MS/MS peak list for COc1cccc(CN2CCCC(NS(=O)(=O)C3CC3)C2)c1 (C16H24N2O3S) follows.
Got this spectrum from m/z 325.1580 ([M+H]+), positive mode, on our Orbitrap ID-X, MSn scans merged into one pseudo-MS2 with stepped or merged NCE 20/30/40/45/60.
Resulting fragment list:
mz	RelativeIntensity	label
51.0229	0.07	C4H3+
52.0307	0.11	C4H4+
65.0385	0.33	C5H5+
77.0385	0.11	C6H5+
78.0463	0.46	C6H6+
91.0541	0.49	C7H7+
95.0490	0.08	C6H7O+
97.0759	0.04	C5H9N2+
106.0413	0.04	C7H6O+
121.0647	1.00	C8H9O+
204.1383	0.30	C13H18NO+
325.1579	0.76	C16H25N2O3S+
